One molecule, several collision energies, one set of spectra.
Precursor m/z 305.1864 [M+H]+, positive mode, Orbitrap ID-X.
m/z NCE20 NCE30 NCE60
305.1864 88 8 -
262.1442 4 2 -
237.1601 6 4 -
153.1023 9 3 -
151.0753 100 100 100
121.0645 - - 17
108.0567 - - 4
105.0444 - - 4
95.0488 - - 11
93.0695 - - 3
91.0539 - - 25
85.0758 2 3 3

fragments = 151.0753 C9H11O2+, 121.0645 C8H9O+, 95.0488 C6H7O+, 91.0539 C7H7+
formula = C17H24N2O3
smiles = O(C)c1cc(CN2CCN(C(=O)C3CC3)CC2)cc(OC)c1
